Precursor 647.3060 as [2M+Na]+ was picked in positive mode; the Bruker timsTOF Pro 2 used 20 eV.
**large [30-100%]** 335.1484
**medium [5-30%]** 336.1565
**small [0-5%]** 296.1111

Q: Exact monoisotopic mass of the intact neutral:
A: 312.1586
Q: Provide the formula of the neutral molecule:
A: C17H20N4O2
Q: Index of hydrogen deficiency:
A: 10
